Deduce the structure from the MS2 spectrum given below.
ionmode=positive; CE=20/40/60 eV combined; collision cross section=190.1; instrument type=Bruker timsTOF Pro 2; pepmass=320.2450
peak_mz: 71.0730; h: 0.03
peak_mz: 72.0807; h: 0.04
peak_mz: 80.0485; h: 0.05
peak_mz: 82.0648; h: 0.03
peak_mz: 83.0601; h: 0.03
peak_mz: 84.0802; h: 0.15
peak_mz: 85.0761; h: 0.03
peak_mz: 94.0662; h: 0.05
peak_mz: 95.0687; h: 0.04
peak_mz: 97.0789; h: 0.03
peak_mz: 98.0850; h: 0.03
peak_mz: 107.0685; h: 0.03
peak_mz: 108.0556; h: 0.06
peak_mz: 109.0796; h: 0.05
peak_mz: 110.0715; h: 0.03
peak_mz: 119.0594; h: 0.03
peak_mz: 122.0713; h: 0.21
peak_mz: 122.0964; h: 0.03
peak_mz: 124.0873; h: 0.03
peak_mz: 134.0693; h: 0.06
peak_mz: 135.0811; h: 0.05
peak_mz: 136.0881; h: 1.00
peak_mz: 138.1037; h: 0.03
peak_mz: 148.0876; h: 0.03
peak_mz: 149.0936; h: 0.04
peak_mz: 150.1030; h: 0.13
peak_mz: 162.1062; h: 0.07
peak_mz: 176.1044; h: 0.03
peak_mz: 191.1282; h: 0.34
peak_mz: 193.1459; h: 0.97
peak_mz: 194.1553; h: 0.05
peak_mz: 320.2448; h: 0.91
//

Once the [M+H]+ adduct is accounted for, M = 320.2450 - 1.0073 = 319.2377 Da.
Only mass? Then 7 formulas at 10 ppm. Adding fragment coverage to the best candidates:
C17H29N5O +1.6 ppm, 93%
C14H30FN5O2 -2.0 ppm, 70%
C15H34N3O2P -3.6 ppm, 63%
C16H34ClN3O -4.1 ppm, 62%
On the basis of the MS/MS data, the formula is C17H29N5O (+1.6 ppm; 6 rings and double bonds).
Going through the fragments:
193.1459 C10H17N4+, loss of C7H13NO
191.1282 C10H15N4+, loss of C7H15NO
150.1030 C8H12N3+, loss of C9H18N2O
136.0881 C7H10N3+, loss of C10H20N2O
134.0693 C7H8N3+, loss of C10H22N2O
122.0713 C6H8N3+, loss of C11H22N2O
84.0802 C5H10N+, loss of C12H20N4O
Rough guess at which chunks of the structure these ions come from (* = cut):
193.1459 *Cc1cnc(N2CCN(C)CC2)nc1
191.1282 *Cc1cnc(N2CCN(C)CC2)nc1
84.0802 *CCN(C)CC*
Everything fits CC1CN(Cc2cnc(N3CCN(C)CC3)nc2)C(C)(C)CO1, a C17H29N5O molecule.
